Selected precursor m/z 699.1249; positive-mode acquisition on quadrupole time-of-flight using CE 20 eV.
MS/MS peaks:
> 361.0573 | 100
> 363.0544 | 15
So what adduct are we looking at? [2M+Na]+
neutral_monoisotopic_mass: 338.0671
What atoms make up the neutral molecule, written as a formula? C14H15FN4OS2
Sum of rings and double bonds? 9
